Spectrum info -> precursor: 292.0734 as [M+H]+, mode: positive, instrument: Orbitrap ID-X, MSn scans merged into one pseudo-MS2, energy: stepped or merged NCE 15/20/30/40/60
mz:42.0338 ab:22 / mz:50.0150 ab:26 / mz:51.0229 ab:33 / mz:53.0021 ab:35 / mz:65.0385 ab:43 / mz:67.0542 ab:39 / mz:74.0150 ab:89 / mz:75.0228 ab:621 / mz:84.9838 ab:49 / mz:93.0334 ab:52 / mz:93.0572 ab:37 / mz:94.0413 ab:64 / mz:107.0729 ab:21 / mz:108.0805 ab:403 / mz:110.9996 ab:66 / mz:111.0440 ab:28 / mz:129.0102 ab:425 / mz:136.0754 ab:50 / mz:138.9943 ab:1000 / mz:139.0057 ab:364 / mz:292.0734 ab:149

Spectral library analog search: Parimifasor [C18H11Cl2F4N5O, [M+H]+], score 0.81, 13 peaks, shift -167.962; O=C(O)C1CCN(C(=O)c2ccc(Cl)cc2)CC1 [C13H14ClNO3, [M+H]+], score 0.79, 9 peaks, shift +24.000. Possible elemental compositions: C15H14ClNO3 (-0.3 ppm), C13H10FN3O4 (+2.0 ppm), C14H6FN7 (-2.6 ppm), C10H15Cl2N5O (+2.6 ppm); 25 CHNOPSFCl formulas within 5 ppm. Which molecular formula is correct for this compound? C15H14ClNO3. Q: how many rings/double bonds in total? 9. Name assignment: zomepirac. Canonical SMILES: Cc1cc(CC(=O)O)n(C)c1C(=O)c1ccc(Cl)cc1.
